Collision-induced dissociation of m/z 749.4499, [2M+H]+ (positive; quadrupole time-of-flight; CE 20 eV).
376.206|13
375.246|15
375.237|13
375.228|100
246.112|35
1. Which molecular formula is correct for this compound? C21H30N2O4
2. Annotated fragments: 375.228 C21H31N2O4+, 246.112 C14H16NO3+
3. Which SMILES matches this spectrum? CCOc1ccccc1C(=O)N1CCCC1C(=O)N1CCCC(OC)CC1
